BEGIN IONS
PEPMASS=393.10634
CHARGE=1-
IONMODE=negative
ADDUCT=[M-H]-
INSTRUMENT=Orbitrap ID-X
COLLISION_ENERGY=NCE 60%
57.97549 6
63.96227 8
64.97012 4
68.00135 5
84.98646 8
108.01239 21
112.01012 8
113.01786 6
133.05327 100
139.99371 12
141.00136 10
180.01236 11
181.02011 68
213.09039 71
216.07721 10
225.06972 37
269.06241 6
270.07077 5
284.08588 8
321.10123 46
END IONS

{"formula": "C17H22N4O3S2", "smiles": "Cc1cnc(NC(=O)c2cc(S(=O)(=O)N(C)C)ccc2N2CCCC2)s1"}
